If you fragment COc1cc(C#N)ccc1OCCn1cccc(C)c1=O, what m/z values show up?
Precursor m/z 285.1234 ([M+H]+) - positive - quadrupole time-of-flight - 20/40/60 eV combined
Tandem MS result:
136.0760 (100, C8H10NO+), 285.1240 (38, C16H17N2O3+), 92.0499 (37, C6H6N+), 109.0526 (16, C6H7NO+), 80.0502 (16, C5H6N+), 148.0399 (5, C8H6NO2+), 65.0394 (2), 146.0245 (2, C8H4NO2+)
